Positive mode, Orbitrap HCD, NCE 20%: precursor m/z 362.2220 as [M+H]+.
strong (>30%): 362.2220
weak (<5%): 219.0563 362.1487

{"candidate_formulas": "C15H31N5O3S (-0.1 ppm), C15H28F5N3O (-1.5 ppm), C23H27N3O (-1.9 ppm), C16H24FN9 (+2.4 ppm), C16H32N3O4P (+4.7 ppm); 12 CHNOPSFCl formulas within 5 ppm", "formula": "C23H27N3O", "groups": "alcohol; benzene ring", "smiles": "CC(C)N(CCCCO)c1cnc(-c2ccccc2)c(-c2ccccc2)n1"}
